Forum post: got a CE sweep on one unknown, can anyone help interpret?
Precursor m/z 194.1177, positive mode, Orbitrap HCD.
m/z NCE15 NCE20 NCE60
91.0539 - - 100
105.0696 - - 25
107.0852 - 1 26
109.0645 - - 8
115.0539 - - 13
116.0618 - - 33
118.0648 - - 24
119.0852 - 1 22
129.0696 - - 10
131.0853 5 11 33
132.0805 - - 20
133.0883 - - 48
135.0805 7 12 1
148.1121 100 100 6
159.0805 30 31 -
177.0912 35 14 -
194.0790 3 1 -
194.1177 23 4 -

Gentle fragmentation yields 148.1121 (C10H14N+) as the main ion, while stronger fragmentation makes 91.0539 (C7H7+) the main ion.
ADDUCT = [M+H]+
FRAGMENTS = 177.0912 C11H13O2+; 159.0805 C11H11O+; 148.1121 C10H14N+; 135.0805 C9H11O+; 133.0883 C9H11N+; 132.0805 C9H10N+; 131.0853 C10H11+; 129.0696 C10H9+
FORMULA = C11H15NO2
SMILES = Cc1ccc(CC(N)C(=O)O)cc1C
